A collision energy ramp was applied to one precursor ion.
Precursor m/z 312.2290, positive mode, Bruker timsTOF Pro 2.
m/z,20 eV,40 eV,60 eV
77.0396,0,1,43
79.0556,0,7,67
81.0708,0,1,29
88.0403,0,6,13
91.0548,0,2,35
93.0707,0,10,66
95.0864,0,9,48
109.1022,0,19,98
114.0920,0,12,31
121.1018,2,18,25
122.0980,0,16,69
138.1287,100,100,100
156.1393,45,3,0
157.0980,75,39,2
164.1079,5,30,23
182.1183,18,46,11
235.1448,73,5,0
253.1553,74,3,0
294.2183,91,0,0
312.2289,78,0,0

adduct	[M+H]+
fragments	294.2183 C16H28N3O2+, 253.1553 C13H21N2O3+, 235.1448 C13H19N2O2+, 182.1183 C10H16NO2+, 164.1079 C10H14NO+, 157.0980 C7H13N2O2+, 156.1393 C9H18NO+, 138.1287 C9H16N+
formula	C16H29N3O3
smiles	CCCNC(=O)CCNC(=O)N1CCC2(O)CCCCC2C1
